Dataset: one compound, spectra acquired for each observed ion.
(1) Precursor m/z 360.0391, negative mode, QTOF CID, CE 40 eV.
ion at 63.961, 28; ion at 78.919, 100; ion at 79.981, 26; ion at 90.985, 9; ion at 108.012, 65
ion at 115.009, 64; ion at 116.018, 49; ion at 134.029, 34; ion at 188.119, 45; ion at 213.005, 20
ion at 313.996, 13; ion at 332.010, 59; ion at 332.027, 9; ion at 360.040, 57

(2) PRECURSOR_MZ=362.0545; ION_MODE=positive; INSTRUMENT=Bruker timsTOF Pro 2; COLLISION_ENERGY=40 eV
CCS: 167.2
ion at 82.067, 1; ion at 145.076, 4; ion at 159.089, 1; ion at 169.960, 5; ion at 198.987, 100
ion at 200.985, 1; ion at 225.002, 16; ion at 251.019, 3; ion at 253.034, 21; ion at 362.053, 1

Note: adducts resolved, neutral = 361.0464 from 360.0391 as [M-H]-; 361.0472 from 362.0545 as [M+H]+.
Question: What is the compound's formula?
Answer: C13H20BrN3O2S
Question: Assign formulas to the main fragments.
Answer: from the [M+H]+ precursor, 253.034 C11H14BrN2+, 225.002 C9H10BrN2+, 198.987 C7H8BrN2+, 169.960 C6H5BrN+, 145.076 C9H9N2+
Question: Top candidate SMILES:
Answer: CCS(=O)(=O)NC1CCN(c2ccc(Br)c(C)n2)CC1
Question: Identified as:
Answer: N-[1-(5-bromo-6-methylpyridin-2-yl)piperidin-4-yl]ethane-1-sulfonamide
